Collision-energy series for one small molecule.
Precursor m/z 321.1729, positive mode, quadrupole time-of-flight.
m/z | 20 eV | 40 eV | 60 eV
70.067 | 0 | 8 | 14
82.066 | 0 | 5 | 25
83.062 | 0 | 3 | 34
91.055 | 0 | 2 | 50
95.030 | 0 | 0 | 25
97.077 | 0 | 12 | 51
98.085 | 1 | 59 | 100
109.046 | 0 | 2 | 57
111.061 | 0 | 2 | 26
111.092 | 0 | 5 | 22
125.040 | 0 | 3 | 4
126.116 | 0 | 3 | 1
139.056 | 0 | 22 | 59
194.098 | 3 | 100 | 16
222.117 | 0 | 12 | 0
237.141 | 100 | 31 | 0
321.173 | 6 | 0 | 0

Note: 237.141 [C13H18FN2O+] is the top peak at low CE, replaced by 98.085 [C5H10N2+] once the energy is high.
Question: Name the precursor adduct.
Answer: [M+H]+
Question: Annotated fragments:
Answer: 237.141 C13H18FN2O+, 222.117 C12H15FN2O+, 194.098 C11H13FNO+, 139.056 C8H8FO+, 111.092 C6H11N2+, 111.061 C7H8F+, 109.046 C7H6F+, 98.085 C5H10N2+
Question: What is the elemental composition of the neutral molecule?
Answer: C16H21FN4O2
Question: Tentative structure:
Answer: Fc1ccccc1OCCN1CCN(C)C(c2nc(C)no2)C1
